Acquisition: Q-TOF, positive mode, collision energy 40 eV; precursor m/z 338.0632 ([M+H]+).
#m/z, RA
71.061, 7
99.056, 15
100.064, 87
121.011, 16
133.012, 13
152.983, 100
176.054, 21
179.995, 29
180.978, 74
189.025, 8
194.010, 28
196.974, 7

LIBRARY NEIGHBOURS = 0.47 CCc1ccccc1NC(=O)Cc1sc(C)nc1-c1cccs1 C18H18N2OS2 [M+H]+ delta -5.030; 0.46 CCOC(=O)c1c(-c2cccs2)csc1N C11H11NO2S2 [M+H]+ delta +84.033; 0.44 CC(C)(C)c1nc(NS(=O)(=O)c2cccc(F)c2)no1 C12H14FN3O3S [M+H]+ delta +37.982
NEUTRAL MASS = 337.0555
FORMULA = C14H15N3O3S2
SMILES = Cc1nc(S(=O)(=O)N2CCNC(=O)C2)c(-c2ccccc2)s1
NAME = 4-[(2-methyl-5-phenyl-1,3-thiazol-4-yl)sulfonyl]piperazin-2-one
